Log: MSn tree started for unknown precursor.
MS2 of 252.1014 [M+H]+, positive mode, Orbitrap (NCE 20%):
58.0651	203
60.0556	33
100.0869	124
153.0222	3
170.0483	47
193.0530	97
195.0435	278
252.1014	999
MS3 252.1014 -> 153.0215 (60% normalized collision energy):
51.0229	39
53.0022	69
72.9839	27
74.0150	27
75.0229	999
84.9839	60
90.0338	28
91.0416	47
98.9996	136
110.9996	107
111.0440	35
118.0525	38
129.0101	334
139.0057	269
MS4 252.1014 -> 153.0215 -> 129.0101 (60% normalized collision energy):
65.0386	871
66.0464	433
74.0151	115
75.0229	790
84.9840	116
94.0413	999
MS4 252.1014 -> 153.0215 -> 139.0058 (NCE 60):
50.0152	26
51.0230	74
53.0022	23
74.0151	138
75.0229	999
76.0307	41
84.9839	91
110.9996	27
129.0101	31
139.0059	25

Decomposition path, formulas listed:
C11H15ClN5+ -(C4H9N3)-> C7H6ClN2+ -(CH2)-> C6H4ClN2+
{"formula": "C11H14ClN5", "smiles": "CC1(C)N=C(N)N=C(N)N1c1ccc(Cl)cc1", "name": "Cycloguanil"}
